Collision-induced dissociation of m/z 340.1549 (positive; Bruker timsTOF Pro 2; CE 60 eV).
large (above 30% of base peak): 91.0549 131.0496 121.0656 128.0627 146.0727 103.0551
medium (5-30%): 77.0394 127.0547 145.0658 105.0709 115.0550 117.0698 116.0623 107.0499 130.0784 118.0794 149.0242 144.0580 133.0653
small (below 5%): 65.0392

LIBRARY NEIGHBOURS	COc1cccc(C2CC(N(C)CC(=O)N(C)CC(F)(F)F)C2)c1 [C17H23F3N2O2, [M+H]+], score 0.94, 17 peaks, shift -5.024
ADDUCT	[M+H]+
NEUTRAL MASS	339.1471
FORMULA	C20H21NO4
PRECURSOR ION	C20H22NO4+
FRAGMENTS	146.0727 C10H10O+; 131.0496 C9H7O+; 128.0627 C10H8+; 127.0547 C10H7+; 121.0656 C8H9O+; 103.0551 C8H7+; 91.0549 C7H7+; 77.0394 C6H5+
DIAGNOSTIC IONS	91.0549 = benzyl/tropylium, 77.0394 = phenyl
GROUPS	carboxylic acid; amide; methoxy; benzene ring
SMILES	COc1cccc(C2CC(N(C)C(=O)c3ccc(C(=O)O)cc3)C2)c1
